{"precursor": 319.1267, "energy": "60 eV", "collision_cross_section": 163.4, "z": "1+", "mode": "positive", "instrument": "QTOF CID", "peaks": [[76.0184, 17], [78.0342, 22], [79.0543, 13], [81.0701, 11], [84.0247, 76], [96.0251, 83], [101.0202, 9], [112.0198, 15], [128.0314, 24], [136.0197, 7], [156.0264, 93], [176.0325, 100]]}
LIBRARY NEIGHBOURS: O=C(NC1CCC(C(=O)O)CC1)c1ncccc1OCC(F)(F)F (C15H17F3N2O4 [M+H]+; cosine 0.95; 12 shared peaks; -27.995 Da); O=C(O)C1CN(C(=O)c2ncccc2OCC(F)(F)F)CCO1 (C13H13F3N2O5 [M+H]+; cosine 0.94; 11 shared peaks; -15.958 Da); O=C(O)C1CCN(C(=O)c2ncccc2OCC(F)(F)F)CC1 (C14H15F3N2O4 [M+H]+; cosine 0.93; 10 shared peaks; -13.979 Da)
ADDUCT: [M+H]+
NEUTRAL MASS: 318.1191
FORMULA: C14H17F3N2O3
SMILES: O=C(NCC1CCCC1O)c1ncccc1OCC(F)(F)F
